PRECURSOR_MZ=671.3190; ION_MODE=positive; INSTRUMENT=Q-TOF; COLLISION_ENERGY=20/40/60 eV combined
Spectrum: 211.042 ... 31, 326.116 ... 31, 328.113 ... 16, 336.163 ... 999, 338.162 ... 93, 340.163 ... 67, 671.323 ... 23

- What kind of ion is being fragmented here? [2M+H]+
- Which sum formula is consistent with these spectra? C18H25NO3S
- Parent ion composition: C36H51N2O6S2+
- Structure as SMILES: Cc1cc(S(C)(=O)=O)cc(C(=O)N2CCC3(CCC3)CC2)c1C
- Compound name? 7-(5-methanesulfonyl-2,3-dimethylbenzoyl)-7-azaspiro[3.5]nonane
